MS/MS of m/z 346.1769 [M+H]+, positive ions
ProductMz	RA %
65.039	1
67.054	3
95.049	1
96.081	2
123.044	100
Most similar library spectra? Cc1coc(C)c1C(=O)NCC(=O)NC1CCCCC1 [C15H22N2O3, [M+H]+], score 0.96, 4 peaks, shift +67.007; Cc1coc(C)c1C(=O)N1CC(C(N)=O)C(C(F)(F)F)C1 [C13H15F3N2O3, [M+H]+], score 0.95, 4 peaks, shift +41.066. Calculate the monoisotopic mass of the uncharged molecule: 345.1689. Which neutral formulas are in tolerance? C18H23N3O4 (+2.2 ppm), C10H27N5O6S (+4.1 ppm), C11H28FN5O2S2 (+8.0 ppm), C15H24F5NO2 (-9.0 ppm), C11H28N3O7P (+9.1 ppm); 47 CHNOPSFCl formulas within 10 ppm. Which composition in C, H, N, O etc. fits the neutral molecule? C18H23N3O4. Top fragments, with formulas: 123.044 C7H7O2+; 67.054 C5H7+. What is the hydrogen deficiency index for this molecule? 9. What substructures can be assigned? amide, alcohol, piperidine, furan. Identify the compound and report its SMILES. Cc1occ(C)c1C(=O)N1CCCC(O)(Cc2nc(C3CC3)no2)C1. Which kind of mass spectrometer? Bruker timsTOF Pro 2. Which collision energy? 60 eV. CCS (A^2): 179.6.
